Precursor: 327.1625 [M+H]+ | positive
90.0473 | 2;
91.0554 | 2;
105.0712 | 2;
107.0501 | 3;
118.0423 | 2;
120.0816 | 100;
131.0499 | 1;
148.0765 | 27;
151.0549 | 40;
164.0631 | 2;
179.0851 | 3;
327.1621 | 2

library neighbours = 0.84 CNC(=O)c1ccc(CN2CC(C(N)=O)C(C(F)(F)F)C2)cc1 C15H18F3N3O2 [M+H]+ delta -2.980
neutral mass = 326.1543
formula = C18H19FN4O
rdbe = 11
smiles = CCn1c(NCc2ccc(C(=O)NC)cc2)nc2cc(F)ccc21
instrument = Bruker timsTOF Pro 2
collision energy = 40 eV
ccs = 182.4
